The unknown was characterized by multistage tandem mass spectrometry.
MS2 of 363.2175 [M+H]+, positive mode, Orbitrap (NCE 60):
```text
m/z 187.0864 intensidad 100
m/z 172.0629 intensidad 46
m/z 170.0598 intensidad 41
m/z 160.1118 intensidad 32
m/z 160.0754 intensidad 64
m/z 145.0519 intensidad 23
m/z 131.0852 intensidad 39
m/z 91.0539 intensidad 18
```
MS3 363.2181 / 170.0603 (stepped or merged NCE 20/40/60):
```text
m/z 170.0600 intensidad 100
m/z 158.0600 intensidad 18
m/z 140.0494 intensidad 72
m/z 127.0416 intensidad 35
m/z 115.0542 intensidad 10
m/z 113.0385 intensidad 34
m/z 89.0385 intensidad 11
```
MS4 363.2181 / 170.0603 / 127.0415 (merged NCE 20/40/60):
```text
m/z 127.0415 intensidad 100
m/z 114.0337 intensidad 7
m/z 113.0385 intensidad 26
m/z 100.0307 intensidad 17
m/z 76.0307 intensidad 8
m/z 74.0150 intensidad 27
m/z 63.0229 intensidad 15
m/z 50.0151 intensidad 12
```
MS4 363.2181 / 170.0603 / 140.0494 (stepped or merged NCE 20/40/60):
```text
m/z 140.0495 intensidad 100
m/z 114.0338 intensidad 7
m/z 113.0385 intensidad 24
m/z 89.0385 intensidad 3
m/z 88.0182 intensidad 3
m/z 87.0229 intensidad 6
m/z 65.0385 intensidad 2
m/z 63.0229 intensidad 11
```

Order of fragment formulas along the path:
C22H27N4O+, minus C11H19N3 gives C11H8NO+, minus C2H3O gives C9H5N+
C22H27N4O+, minus C11H19N3 gives C11H8NO+, minus CH2O gives C10H6N+
Formula	C22H26N4O
Smiles	c1(C2CN(Cc3cn[nH]c3-c3ccc(OC)cc3)CC2CN)ccccc1
